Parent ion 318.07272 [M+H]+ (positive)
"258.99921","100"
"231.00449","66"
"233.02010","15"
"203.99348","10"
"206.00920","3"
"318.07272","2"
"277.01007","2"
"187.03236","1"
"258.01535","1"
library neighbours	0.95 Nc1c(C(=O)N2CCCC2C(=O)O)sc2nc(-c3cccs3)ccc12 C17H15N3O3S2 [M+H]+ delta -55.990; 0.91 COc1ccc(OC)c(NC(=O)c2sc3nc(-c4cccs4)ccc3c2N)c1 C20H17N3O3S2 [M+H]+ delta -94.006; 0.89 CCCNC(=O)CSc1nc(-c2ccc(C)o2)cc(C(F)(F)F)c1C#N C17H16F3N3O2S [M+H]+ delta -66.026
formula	C15H15N3OS2
smiles	c12nc(-c3cccs3)ccc1c(N)c(C(=O)NC(C)C)s2
instrument	Orbitrap ID-X
collision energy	45% (normalized)
